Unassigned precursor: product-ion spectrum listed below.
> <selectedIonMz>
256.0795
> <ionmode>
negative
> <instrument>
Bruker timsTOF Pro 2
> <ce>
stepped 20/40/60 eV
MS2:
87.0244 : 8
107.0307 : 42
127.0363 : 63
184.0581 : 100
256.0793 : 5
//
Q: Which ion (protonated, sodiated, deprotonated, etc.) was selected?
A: [M-H]-
Q: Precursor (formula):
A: C12H12F2NO3-
Q: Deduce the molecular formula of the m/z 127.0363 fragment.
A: C7H5F2-
Q: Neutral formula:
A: C12H13F2NO3
Q: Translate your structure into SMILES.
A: FC(F)c1ccc(C(=O)N(C)CCC(=O)O)cc1
